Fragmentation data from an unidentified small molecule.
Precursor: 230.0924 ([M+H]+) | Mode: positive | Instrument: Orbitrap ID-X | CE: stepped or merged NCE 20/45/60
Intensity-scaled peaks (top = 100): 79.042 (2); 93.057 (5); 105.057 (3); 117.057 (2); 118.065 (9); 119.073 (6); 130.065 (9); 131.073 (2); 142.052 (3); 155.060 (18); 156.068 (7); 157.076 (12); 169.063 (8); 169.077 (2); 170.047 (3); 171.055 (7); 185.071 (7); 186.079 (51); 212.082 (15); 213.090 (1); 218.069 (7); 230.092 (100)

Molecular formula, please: C12H11N3O2
What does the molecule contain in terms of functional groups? methoxy; pyridine
Give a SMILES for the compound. COc1cc(C=NO)nc(-c2ccccn2)c1
Name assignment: (E)-4-Methoxy(2,2'-bipyridine)-6-carboxaldehyde oxime
Reported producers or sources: Actinoalloteichus cyanogriseus
